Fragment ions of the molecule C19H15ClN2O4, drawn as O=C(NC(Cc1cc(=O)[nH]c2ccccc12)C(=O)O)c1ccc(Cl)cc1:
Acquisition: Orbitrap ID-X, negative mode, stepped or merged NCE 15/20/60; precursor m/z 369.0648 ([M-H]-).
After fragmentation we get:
41.9981	46 <CNO->,
142.0655	17 <C10H8N->,
154.0057	74 <C7H5ClNO->,
158.0603	28 <C10H8NO->,
169.0526	3,
170.0602	72 <C11H8NO->,
214.0500	18 <C12H8NO3->,
323.0581	2 <C18H12ClN2O2->,
325.0739	100 <C18H14ClN2O2->,
339.0530	10,
369.0637	14 <C19H14ClN2O4->
